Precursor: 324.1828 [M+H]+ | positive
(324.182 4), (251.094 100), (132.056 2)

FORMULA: C18H21N5O
NEUTRAL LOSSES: C4H11N (diethylamine) to 251.094
GROUPS: amide; aniline nitrogen; benzene ring; pyrazole; pyrimidine
SMILES: c1nc2ccnn2cc1CNc1ccc(C(=O)N(CC)CC)cc1
INSTRUMENT: Bruker timsTOF Pro 2
COLLISION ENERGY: 20 eV
CCS: 173.4
